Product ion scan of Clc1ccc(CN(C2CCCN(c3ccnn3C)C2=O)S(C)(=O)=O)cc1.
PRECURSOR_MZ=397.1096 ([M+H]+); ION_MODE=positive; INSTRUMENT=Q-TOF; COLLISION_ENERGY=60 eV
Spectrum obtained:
81.0459 48
82.0533 49
95.0611 67
99.0556 38
108.0561 100
110.0719 999
122.0720 88
123.0789 55
125.0159 666
150.1033 82
165.1142 205
193.1092 101
